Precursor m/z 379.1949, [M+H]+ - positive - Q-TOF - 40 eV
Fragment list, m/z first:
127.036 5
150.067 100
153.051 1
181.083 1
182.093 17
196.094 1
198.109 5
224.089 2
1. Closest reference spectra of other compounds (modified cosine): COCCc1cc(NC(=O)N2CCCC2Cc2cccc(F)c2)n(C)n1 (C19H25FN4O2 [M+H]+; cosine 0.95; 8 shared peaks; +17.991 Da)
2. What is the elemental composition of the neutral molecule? C19H24F2N4O2
3. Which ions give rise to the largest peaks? 198.109 C11H14F2N+, 182.093 C8H12N3O2+, 127.036 C7H5F2+
4. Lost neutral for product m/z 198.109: C8H11N3O2
5. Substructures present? methoxy, urea, benzene ring, piperidine, pyrazole, aryl fluoride
6. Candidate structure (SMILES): COCCc1cc(NC(=O)N2CCCC(c3cc(F)ccc3F)C2)n(C)n1
